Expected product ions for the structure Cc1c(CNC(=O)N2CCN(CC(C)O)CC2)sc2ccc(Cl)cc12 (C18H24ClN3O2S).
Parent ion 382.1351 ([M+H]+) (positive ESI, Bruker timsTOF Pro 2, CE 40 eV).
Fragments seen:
{72.0806, 3} (C4H10N+)|{84.0681, 2} (C4H8N2+)|{84.0807, 3} (C5H10N+)|{98.0966, 9} (C6H12N+)|{127.1235, 29} (C7H15N2+)|
{145.1341, 100} (C7H17N2O+)|{153.1030, 2} (C8H13N2O+)|{160.0342, 3} (C10H8S+)|{171.1133, 10} (C8H15N2O2+)|{195.0034, 25} (C10H8ClS+)
